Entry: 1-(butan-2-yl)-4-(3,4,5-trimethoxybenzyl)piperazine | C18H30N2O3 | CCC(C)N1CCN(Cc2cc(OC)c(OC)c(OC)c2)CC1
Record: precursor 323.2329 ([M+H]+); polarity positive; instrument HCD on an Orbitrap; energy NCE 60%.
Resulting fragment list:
ion 91.054: 52,
ion 123.044: 48,
ion 136.051: 57,
ion 137.059: 156,
ion 138.067: 85,
ion 148.051: 610,
ion 151.038: 57,
ion 181.085: 999
